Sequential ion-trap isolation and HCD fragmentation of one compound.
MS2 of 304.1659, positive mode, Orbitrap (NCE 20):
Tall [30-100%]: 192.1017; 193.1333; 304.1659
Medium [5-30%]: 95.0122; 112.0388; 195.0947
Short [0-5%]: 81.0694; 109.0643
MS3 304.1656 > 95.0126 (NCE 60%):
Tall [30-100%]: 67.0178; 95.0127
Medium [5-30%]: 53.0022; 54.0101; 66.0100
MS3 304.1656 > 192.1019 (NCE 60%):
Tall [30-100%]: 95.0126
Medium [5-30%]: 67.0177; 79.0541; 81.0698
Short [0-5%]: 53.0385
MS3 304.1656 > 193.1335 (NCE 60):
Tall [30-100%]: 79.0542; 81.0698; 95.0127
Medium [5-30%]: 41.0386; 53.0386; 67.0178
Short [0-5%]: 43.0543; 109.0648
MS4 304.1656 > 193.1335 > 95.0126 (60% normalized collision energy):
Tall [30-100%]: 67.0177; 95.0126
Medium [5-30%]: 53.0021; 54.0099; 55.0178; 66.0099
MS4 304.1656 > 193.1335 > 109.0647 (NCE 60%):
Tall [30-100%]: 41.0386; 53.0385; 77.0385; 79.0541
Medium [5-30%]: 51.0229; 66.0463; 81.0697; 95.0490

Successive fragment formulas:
C16H22N3O3+ -(C11H19N3O)-> C5H3O2+
C16H22N3O3+ -(C5H8N2O)-> C11H14NO2+
C16H22N3O3+ -(C5H5NO2)-> C11H17N2O+ -(C4H8N2)-> C7H9O+
Adduct: [M+H]+
Formula: C16H21N3O3
Smiles: CC(C)c1noc(C2(NC(=O)c3ccoc3)CCCCC2)n1
Name: N-{1-[3-(PROPAN-2-YL)-1,2,4-OXADIAZOL-5-YL]CYCLOHEXYL}FURAN-3-CARBOXAMIDE
